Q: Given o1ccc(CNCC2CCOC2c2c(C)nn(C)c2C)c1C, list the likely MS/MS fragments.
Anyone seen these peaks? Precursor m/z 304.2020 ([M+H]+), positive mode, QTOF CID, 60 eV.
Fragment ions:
strong at m/z 123.092 [C7H11N2+]	95.049 [C6H7O+].
medium at m/z 135.092 [C8H11N2+]	111.089.
weak at m/z 149.110 [C9H13N2+]	147.092 [C9H11N2+]	137.109 [C8H13N2+]	136.078 [C8H10NO+]	109.076 [C6H9N2+]	94.065 [C6H8N+]	80.050 [C5H6N+]	67.056 [C5H7+].
Ion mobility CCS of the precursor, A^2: 168.5
